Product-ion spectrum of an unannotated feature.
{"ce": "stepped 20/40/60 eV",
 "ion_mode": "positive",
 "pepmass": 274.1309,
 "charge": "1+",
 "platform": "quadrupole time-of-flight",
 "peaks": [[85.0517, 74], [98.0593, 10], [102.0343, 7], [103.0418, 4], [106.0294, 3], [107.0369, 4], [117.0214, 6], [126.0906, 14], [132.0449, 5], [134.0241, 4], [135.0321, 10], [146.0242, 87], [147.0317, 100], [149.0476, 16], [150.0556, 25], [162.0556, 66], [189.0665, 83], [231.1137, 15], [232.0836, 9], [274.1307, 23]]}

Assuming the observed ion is [M+H]+, M is 274.1309 - 1.0073 = 273.1236 Da.
The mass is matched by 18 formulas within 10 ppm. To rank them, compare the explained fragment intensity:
C13H15N5O2 +3.8 ppm, 86%
C10H16FN5O3 -0.3 ppm, 38%
C11H20N3O3P -2.2 ppm, 34%
C8H16ClN9 +7.0 ppm, 31%
C10H19ClF3N3 +6.1 ppm, 22%
Best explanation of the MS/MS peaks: C13H15N5O2 (+3.8 ppm, RDBE 9).
Fragment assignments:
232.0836 C10H10N5O2+, loss of propene (C3H6)
162.0556 C9H8NO2+, loss of C4H8N4
150.0556 C8H8NO2+, loss of C5H8N4
146.0242 C8H4NO2+, loss of C5H12N4
134.0241 C7H4NO2+, loss of C6H12N4
132.0449 C8H6NO+, loss of C5H10N4O
107.0369 C4H3N4+, loss of C9H13NO2
102.0343 C7H4N+, loss of C6H12N4O2
85.0517 C2H5N4+, loss of C11H11NO2
Substructures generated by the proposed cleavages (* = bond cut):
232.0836 *n1nnnc1COc1ccc(C#N)cc1OC
162.0556 *COc1ccc(C#N)cc1OC
150.0556 *Oc1ccc(C#N)cc1OC
146.0242 *Oc1ccc(C#N)cc1OC
The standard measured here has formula C13H15N5O2 and structure CCCn1nnnc1COc1ccc(C#N)cc1OC.
